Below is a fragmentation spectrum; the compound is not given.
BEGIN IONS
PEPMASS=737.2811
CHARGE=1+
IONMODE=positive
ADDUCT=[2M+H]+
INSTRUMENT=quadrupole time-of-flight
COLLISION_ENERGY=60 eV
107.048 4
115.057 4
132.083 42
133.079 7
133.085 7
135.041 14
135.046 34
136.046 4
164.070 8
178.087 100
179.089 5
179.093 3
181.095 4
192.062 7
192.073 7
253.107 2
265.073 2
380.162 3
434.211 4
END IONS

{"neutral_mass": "368.1372", "precursor_ion": "C40H41N4O10+", "fragments": "178.087 C10H12NO2+, 164.070 C9H10NO2+, 135.046 C8H7O2+, 107.048 C7H7O+", "diagnostic_ions": "135.046 = methylenedioxybenzyl or methoxybenzoyl", "formula": "C20H20N2O5", "smiles": "COc1cccc(C(=O)NCC(=O)N2CCc3ccccc3C2C(=O)O)c1"}
